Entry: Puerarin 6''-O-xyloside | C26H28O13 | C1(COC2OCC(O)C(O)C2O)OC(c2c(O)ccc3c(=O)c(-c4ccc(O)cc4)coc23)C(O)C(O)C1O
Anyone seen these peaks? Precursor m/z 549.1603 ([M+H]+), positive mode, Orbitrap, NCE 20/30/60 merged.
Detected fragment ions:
30-100% | 267.0651 [C16H11O4+]; 297.0759 [C17H13O5+]; 399.1074 [C21H19O8+]; 417.1182 [C21H21O9+]; 549.1598 [C26H29O13+]
5-30% | 73.0281 [C3H5O2+]; 268.0728 [C16H12O4+]; 279.0654 [C17H11O4+]; 281.0809 [C17H13O4+]; 307.0966; 321.0757 [C19H13O5+]; 335.0909 [C20H15O5+]; 351.0860 [C20H15O6+]; 363.0859 [C21H15O6+]; 381.0971 [C21H17O7+]
0-5% | 57.0332 [C3H5O+]; 292.0733 [C18H12O4+]; 293.0812 [C18H13O4+]; 295.0599 [C17H11O5+]; 309.0761 [C18H13O5+]
